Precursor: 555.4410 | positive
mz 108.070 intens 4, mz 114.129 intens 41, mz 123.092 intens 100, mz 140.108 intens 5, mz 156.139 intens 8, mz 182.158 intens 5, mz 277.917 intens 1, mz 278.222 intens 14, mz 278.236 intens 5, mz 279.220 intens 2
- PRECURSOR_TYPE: [2M+H]+
- Predicted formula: C16H27N3O
- Top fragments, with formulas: 156.139 C9H18NO+, 140.108 C8H14NO+, 123.092 C7H11N2+, 114.129 C7H16N+, 108.070 C6H8N2+
- Resolved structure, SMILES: CCC1CCCN(C(=O)CC(C)c2c(C)n[nH]c2C)C1
- Name: 3-(3,5-dimethyl-1H-pyrazol-4-yl)-1-(3-ethylpiperidin-1-yl)butan-1-one
- MS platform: Bruker timsTOF Pro 2
- Collision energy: 60 eV
- CCS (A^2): 241.5
